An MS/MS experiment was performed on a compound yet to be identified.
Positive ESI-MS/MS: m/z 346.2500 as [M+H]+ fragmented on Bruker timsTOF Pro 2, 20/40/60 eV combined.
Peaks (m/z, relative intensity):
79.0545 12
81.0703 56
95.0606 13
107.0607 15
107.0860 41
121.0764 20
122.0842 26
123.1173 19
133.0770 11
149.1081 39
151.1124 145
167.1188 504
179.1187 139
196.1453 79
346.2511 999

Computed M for [M+H]+: 346.2500 - 1.0073 = 345.2427
13 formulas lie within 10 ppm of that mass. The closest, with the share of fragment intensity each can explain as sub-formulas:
C17H32FN3O3 -0.1 ppm, 80%
C20H31N3O2 +3.2 ppm, 100%
C15H32ClN7 +5.7 ppm, 27%
C17H35N3O2S -6.6 ppm, 80%
C13H28FN9O +7.6 ppm, 99%
Formula C20H31N3O2 matches the most product ion signal (+3.2 ppm, 7 rings plus double bonds).
Fragment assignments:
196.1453 C10H18N3O+, loss of C10H14O
179.1187 C10H15N2O+, loss of C10H17NO
167.1188 C9H15N2O+, loss of C11H17NO
151.1124 C10H15O+, loss of C10H17N3O
149.1081 C9H13N2+, loss of C11H19NO2
107.0860 C8H11+, loss of C12H21N3O2
81.0703 C6H9+, loss of C14H23N3O2
Structure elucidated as Cn1ccnc1C1OCCCC1CNC(=O)C=C1CCC(C)(C)CC1; its formula is C20H31N3O2.
